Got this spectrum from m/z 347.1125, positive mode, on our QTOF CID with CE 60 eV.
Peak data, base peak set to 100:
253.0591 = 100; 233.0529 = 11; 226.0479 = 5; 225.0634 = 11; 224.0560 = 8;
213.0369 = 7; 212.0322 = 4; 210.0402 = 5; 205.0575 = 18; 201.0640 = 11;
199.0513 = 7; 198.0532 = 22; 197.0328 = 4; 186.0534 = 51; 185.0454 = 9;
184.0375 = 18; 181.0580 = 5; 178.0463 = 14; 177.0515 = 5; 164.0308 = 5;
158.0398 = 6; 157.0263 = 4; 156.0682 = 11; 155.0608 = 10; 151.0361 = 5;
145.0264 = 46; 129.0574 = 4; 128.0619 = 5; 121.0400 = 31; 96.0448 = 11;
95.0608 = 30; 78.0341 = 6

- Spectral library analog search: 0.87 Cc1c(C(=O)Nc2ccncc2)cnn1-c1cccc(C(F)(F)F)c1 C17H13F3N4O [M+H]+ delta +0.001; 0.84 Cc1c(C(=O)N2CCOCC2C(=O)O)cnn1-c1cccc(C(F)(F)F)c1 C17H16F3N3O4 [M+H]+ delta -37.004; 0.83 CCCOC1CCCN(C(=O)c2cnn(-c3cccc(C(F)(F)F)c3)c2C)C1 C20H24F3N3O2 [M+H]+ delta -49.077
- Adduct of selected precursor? [M+H]+
- Give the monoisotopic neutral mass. 346.1041
- Based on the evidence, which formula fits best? C17H13F3N4O
- Tentative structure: Cc1c(C(=O)Nc2cccnc2)cnn1-c1cccc(C(F)(F)F)c1
- Name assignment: 5-methyl-N-(pyridin-3-yl)-1-[3-(trifluoromethyl)phenyl]-1H-pyrazole-4-carboxamide
